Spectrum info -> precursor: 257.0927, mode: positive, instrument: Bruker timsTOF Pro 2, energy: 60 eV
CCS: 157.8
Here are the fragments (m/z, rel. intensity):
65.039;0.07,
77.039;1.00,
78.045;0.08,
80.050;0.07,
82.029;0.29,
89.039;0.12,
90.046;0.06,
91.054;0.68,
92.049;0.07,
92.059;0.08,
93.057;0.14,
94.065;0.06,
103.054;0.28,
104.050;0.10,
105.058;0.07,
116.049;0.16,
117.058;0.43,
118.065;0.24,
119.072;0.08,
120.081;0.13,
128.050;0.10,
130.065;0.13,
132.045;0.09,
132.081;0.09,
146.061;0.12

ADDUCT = [M+H-CH3OH]+
FORMULA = C15H16N2O4
RDBE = 9
GROUPS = ester, amide, methoxy, benzene ring
SMILES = COC(=O)c1cc(NC(=O)Cc2ccon2)cc(C)c1C
